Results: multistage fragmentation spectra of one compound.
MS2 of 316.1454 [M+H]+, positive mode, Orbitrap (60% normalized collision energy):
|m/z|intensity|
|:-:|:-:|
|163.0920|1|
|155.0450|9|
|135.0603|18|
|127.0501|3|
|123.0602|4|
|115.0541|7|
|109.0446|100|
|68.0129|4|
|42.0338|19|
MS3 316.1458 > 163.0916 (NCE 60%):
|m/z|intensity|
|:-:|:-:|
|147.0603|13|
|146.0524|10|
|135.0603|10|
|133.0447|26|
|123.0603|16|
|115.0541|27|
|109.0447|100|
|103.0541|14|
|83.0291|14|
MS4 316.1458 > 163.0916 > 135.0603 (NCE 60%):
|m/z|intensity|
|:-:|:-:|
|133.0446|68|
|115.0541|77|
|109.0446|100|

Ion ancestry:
C17H19FN3O2+ -(C6H7N3O2)-> C11H12F+ -(C2H4)-> C9H8F+
Q: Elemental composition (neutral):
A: C17H18FN3O2
Q: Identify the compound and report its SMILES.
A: c1nc(OC)cc(C(=O)N2CCCC2Cc2ccc(F)cc2)n1
